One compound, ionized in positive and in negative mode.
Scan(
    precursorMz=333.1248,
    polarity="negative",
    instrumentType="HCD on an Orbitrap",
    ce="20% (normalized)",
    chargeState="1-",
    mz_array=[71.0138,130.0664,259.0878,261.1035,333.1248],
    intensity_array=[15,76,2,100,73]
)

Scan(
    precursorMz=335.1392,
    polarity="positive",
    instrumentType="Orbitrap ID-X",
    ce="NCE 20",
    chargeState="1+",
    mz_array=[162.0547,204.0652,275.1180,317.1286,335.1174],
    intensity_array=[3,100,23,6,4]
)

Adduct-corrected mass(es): 334.1321 from 333.1248 as [M-H]-; 334.1319 from 335.1392 as [M+H]+.
FORMULA: C20H18N2O3
FRAGMENTS: from the [M+H]+ precursor, 317.1286 C20H17N2O2+, 275.1180 C18H15N2O+, 204.0652 C11H10NO3+
SMILES: Cc1[nH]c2ccccc2c1C1c2ccccc2C(=O)N1CCC(=O)O
